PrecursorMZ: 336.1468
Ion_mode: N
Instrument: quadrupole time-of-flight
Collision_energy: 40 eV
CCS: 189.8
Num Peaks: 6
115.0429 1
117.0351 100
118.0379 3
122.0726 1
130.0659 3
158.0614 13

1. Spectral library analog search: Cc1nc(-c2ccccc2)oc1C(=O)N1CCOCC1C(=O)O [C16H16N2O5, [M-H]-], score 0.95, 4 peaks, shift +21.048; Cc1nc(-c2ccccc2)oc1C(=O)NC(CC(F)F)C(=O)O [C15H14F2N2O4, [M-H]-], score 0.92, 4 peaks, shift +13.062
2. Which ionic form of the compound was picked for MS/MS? [M-H]-
3. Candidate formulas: C18H19N5O2 (+0.6 ppm), C13H19F4N5O (+4.5 ppm), C15H29ClNO3P (-9.7 ppm); 37 CHNOPSFCl formulas within 10 ppm
4. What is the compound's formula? C18H19N5O2
5. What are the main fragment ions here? 158.0614 C10H8NO-, 130.0659 C9H8N-
6. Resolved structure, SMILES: Cc1nc(-c2ccccc2)oc1C(=O)NCc1nnc2n1CCCC2
